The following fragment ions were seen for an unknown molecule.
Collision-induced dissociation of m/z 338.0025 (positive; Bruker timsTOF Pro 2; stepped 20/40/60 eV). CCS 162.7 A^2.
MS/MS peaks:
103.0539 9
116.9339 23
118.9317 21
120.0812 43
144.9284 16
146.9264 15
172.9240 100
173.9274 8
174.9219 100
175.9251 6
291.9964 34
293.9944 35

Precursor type [M+H]+; M(neutral) = 338.0025 - 1.0073 = 336.9952 Da.
Allowing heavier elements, C14H12BrNO4 fits at +0.8 ppm (RDBE 9).
Fragment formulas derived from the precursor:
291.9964 C13H11BrNO2+, loss of formic acid (or H2O + CO) (CH2O2)
172.9240 C5H2BrO2+, loss of C9H11NO2
144.9284 C4H2BrO+, loss of C10H11NO3
120.0812 C8H10N+, loss of C6H3BrO4; phenylalanine immonium
116.9339 C3H2Br+, loss of C11H11NO4
103.0539 C8H7+, loss of C6H6BrNO4
Cleavage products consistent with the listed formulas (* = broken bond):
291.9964 *C(Cc1ccccc1)NC(=O)c1coc(Br)c1
172.9240 *C(=O)c1coc(Br)c1
144.9284 *c1coc(Br)c1
120.0812 *NC(*)Cc1ccccc1
These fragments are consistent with (2S)-2-[(5-bromofuran-3-yl)formamido]-3-phenylpropanoic acid, C14H12BrNO4 (c1c(C(=O)NC(Cc2ccccc2)C(=O)O)coc1Br).
